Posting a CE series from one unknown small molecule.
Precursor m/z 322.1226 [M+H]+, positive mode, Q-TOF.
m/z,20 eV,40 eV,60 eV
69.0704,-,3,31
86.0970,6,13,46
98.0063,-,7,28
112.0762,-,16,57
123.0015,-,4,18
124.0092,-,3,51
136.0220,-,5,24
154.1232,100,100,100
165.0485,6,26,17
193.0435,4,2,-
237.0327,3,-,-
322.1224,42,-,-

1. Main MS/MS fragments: 165.0485 C8H9N2S+, 154.1232 C9H16NO+, 124.0092 C5H4N2S+, 123.0015 C5H3N2S+, 112.0762 C6H10NO+, 86.0970 C5H12N+, 69.0704 C5H9+
2. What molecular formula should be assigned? C15H19N3O3S
3. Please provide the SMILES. C1CCCCN1C(=O)CCCn1c(-c2cccs2)noc1=O
